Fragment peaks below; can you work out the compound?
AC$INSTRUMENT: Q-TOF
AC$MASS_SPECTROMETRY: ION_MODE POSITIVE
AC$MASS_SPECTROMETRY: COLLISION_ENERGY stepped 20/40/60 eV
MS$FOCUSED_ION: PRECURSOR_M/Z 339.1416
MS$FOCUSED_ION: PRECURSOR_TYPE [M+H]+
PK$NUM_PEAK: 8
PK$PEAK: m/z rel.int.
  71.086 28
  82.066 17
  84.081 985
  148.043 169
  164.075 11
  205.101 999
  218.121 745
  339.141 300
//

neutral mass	338.1334
formula	C13H26N2O4S2
groups	sulfonamide, piperidine
smiles	CC(C)(C)CS(=O)(=O)N1CCCC(N2CCCS2(=O)=O)C1
